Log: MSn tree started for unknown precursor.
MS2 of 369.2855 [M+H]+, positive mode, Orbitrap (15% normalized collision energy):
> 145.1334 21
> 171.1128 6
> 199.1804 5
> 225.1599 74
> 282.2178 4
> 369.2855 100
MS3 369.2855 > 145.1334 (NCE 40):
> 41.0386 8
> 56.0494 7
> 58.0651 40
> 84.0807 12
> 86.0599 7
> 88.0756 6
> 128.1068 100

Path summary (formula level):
C19H37N4O3+ -(C12H20N2O2)-> C7H17N2O+
Formula	C19H36N4O3
Smiles	CC(CNC(=O)NCC1(N2CCOCC2)CCCCC1)N1CCOCC1
